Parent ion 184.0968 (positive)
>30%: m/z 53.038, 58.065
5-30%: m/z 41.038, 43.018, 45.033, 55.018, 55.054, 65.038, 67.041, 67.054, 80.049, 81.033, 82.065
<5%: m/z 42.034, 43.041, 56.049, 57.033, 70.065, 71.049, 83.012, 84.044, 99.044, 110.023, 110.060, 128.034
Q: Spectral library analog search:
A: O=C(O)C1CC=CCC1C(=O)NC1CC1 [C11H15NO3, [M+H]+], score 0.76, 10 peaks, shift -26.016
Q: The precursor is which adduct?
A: [M+H]+
Q: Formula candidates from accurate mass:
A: C9H13NO3 (-0.1 ppm), C7H15F2NS (+1.1 ppm), C4H14ClN5O (+4.6 ppm)
Q: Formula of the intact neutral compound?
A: C9H13NO3
Q: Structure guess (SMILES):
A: O=C(O)C1(C(=O)NC2CC2)CCC1
Q: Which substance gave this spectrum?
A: 1-(cyclopropylcarbamoyl)cyclobutane-1-carboxylic acid
Q: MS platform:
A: Orbitrap ID-X
Q: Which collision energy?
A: NCE 60%
